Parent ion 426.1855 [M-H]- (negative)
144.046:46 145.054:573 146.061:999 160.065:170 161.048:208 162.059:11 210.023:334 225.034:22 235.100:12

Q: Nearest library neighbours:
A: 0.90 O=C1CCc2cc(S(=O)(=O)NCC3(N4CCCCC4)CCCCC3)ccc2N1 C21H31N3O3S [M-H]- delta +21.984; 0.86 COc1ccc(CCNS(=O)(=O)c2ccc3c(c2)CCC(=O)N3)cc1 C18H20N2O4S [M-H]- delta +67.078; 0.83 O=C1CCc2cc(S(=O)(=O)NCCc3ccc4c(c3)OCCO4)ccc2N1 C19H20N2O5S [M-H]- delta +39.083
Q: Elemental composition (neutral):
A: C23H29N3O3S
Q: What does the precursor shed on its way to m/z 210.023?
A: C14H20N2
Q: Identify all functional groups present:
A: lactam; tertiary amine; sulfonamide; benzene ring; piperidine
Q: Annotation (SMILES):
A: CC1CCN(C(CNS(=O)(=O)c2ccc3c(c2)CCC(=O)N3)c2ccccc2)CC1
Q: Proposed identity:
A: N-[2-(4-methylpiperidin-1-yl)-2-phenylethyl]-2-oxo-1,2,3,4-tetrahydroquinoline-6-sulfonamide
Q: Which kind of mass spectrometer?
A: Bruker timsTOF Pro 2
Q: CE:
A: 60 eV
Q: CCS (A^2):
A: 210.2
